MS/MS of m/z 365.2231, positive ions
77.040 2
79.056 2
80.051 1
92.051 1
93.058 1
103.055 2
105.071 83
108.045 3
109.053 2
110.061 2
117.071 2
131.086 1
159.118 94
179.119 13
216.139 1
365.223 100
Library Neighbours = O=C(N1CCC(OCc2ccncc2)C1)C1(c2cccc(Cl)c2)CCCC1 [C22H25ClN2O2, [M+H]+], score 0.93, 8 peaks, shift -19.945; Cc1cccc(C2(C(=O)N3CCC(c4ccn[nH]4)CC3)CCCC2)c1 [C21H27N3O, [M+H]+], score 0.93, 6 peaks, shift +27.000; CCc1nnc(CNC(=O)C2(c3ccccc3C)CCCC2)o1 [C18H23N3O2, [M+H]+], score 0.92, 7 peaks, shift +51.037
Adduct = [M+H]+
Neutral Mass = 364.2151
Candidate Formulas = C14H30FN6O2P (+1.7 ppm), C23H28N2O2 (+2.0 ppm), C20H32N2O2S (-7.2 ppm); 35 CHNOPSFCl formulas within 10 ppm
Formula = C23H28N2O2
Diagnostic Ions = 77.040 = phenyl
Groups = amide; benzene ring; pyridine; pyrrolidine
Smiles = Cc1cccc(C2(C(=O)N3CCC(OCc4ccncc4)C3)CCCC2)c1
Instrument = Bruker timsTOF Pro 2
Collision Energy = 20/40/60 eV combined
Ccs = 188.3
